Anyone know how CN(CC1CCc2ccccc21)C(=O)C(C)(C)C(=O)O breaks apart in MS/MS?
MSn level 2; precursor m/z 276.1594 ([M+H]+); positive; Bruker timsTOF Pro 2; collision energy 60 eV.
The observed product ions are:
s (> 30 %): 91.0546 | m (5–30 %): 115.0545 116.0622 127.0548 128.0623 129.0699 131.0858 | w (≤ 5 %): 103.0548
